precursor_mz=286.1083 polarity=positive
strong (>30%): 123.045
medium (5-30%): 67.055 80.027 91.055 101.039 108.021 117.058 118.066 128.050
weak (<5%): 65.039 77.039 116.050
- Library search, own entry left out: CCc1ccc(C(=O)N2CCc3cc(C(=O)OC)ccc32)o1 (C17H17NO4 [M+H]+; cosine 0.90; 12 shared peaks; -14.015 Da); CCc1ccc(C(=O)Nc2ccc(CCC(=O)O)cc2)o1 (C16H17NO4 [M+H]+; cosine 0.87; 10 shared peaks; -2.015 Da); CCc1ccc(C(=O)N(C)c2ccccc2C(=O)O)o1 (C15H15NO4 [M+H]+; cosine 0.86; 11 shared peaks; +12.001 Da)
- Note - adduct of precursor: [M+H]+
- Mass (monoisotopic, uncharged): 285.1001
- So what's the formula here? C16H15NO4
- In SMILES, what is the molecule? c12cc(C(=O)O)ccc1N(C(=O)c1ccc(CC)o1)CC2
- Instrument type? Bruker timsTOF Pro 2
- Energy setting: 60 eV
- CCS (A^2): 167.6
